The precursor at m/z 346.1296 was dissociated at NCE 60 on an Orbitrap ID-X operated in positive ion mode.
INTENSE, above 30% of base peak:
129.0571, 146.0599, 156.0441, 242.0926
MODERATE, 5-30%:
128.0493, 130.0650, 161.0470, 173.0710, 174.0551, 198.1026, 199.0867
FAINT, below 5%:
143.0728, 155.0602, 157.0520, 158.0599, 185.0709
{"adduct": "[M+H]+", "formula": "C19H15N5O2", "smiles": "O=C(NCCn1nnc2ccccc2c1=O)c1ccc2ncccc2c1"}
